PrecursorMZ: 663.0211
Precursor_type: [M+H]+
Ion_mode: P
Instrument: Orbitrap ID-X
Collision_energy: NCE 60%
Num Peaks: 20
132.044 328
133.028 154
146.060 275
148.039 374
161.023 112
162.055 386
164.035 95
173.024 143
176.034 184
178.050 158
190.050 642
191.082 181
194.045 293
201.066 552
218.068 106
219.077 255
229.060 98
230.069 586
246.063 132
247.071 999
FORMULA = C27H22N2O10S4
FRAGMENTS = 247.071 C12H11N2O4+, 219.077 C11H11N2O3+, 201.066 C11H9N2O2+, 194.045 C9H8NO4+, 176.034 C9H6NO3+
CLASS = Benzene and substituted derivatives / Diphenylethers
SMILES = COc1ccc(C(=O)OC2C=COC=C3C2N2C(=O)C4SSSSC2(C(=O)N4C)C3O)cc1Oc1cc(C=O)ccc1O
NAME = Secoemestrin C
REPORTED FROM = Aspergillus foveolatus
